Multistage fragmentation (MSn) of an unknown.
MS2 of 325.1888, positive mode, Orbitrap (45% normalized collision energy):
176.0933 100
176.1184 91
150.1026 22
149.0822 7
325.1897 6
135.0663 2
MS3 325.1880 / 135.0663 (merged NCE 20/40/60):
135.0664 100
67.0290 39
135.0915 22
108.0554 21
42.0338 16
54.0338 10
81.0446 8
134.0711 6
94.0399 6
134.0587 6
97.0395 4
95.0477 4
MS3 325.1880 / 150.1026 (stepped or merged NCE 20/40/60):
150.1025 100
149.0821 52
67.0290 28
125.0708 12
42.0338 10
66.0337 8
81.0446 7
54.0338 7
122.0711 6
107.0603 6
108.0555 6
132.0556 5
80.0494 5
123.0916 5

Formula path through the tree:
C16H21N8+, minus C10H14N4 gives C6H7N4+
C16H21N8+, minus C8H9N5 gives C8H12N3+
- In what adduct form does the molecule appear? [M+H]+
- So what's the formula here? C16H20N8
- Annotated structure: Cc1cc(C)nc(N2CCN(c3ncnc4ncn(C)c34)CC2)n1
